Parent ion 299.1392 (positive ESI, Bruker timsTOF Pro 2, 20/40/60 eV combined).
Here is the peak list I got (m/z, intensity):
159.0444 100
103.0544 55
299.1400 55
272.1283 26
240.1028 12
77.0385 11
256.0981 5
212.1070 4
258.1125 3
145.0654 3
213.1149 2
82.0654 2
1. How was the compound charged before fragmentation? [M+H-CH3OH]+
2. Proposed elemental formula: C18H22N2O4
3. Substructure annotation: amide, methoxy, benzene ring, pyrrolidine, furan
4. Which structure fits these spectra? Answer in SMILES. CNC(=O)C1(COC)CCCN1C(=O)c1cc2cccc(C)c2o1
